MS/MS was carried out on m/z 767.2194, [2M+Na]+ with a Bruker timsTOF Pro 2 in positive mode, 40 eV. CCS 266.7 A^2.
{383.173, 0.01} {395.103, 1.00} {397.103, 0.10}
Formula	C19H20N2O4S
